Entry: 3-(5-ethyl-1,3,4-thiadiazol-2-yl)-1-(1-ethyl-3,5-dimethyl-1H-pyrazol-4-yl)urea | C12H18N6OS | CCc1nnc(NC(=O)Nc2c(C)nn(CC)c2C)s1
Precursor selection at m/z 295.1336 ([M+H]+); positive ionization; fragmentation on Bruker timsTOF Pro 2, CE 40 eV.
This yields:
tall at m/z 138.067 166.098.
medium at m/z 95.061 123.093 130.044 140.119.
short at m/z 110.072 111.080 121.040.
